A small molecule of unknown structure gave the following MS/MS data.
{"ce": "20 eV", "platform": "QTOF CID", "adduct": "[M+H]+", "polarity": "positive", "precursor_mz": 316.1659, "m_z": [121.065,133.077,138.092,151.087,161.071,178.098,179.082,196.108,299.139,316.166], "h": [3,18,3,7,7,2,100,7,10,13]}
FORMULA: C17H21N3O3
GROUPS: amide, alcohol, benzene ring, pyrazole
SMILES: O=C(NC(CO)c1ccccc1)c1c[nH]nc1C1CCOCC1
